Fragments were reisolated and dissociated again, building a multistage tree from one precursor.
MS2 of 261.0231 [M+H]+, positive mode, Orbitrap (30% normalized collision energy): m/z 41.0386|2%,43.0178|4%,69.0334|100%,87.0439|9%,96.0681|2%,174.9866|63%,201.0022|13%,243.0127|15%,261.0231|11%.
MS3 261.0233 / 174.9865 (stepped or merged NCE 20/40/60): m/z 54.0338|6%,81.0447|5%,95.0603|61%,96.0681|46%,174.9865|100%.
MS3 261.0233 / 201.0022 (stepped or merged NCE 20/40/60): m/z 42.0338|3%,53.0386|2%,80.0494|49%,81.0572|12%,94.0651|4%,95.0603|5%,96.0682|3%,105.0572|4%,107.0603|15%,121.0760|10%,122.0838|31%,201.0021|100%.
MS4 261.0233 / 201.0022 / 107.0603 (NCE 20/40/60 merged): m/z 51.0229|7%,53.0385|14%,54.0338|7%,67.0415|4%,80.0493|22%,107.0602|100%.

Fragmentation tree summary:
C9H14BrN2O2+, minus C4H6O2 gives C5H8BrN2+
C9H14BrN2O2+, minus C2H4O2 gives C7H10BrN2+
formula	C9H13BrN2O2
smiles	Cc1nn(C(C)CC(=O)O)c(C)c1Br
